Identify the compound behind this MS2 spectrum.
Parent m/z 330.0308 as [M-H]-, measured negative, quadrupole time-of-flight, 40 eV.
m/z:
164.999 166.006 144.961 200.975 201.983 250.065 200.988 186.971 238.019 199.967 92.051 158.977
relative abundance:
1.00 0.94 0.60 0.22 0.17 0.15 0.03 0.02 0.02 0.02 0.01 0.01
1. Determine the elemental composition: C14H15Cl2NO4
2. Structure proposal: O=C(O)CN(C(=O)c1cc(Cl)cc(Cl)c1)C1CCOCC1
